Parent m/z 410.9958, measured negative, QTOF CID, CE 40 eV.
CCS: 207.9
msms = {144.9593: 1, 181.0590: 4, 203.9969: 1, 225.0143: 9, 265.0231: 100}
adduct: [M-H]-
candidate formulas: C15H13Cl2F3N2O2S (+0.9 ppm), C13H15Cl2FN4O2S2 (+8.1 ppm), C20H13Cl2F3S (-8.8 ppm); 285 CHNOPSFCl formulas within 10 ppm
formula: C15H13Cl2F3N2O2S
groups: aniline nitrogen, sulfonamide, benzene ring, trifluoromethyl, aryl chloride
smiles: CC(Nc1ccc(S(N)(=O)=O)c(C(F)(F)F)c1)c1ccc(Cl)cc1Cl
